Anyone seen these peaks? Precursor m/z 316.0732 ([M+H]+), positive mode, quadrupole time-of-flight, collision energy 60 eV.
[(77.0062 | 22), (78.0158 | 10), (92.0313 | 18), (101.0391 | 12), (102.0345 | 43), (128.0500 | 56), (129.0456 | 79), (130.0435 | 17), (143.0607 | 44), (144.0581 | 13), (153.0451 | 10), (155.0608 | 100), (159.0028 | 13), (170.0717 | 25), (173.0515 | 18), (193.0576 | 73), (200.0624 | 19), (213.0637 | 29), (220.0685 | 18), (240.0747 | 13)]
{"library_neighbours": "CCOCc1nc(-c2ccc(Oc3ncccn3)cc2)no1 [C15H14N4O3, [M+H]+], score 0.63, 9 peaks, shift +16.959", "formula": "C13H12F3N3OS", "name": "4-[2-(trifluoromethyl)quinazolin-4-yl]-1lambda4-thiomorpholin-1-one", "smiles": "O=S1CCN(c2nc(C(F)(F)F)nc3ccccc23)CC1"}
